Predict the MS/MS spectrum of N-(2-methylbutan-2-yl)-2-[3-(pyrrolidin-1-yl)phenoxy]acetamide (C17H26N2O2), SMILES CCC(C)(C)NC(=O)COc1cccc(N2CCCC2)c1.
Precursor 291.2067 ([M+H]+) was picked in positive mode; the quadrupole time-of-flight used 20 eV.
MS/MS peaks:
- over 30%: 221.1291 [C12H17N2O2+] 291.2073 [C17H27N2O2+]
- 5 to 30%: 164.1074 [C10H14NO+] 176.1075 [C11H14NO+] 204.1025 [C12H14NO2+]
- up to 5%: 146.0967 [C10H12N+]
